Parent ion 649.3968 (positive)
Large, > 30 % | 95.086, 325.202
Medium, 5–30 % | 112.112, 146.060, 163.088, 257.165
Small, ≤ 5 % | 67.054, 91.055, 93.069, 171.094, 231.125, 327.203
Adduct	[2M+H]+
Formula	C19H24N4O
Fragments	325.202 C19H25N4O+; 257.165 C16H21N2O+; 231.125 C12H15N4O+; 163.088 C9H11N2O+; 146.060 C9H8NO+; 112.112 C7H14N+; 95.086 C7H11+; 67.054 C5H7+
Smiles	O=C(NCc1ccc(Cn2cccn2)cc1)NC(C1CC1)C1CC1
Instrument	Bruker timsTOF Pro 2
Collision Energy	stepped 20/40/60 eV
Ccs	245.1
